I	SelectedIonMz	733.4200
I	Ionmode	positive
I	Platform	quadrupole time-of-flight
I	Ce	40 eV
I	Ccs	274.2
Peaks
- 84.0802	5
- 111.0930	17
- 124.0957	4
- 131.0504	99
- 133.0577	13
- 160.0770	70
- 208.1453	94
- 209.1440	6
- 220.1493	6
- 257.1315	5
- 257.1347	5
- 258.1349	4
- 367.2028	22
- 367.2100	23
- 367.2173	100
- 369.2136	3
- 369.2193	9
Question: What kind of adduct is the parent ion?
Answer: [2M+H]+
Question: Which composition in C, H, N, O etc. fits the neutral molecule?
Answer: C21H26N4O2
Question: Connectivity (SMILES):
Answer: Cc1nn(C)c(C)c1C1C(CNCc2cc3ccccc3o2)CC(=O)N1C
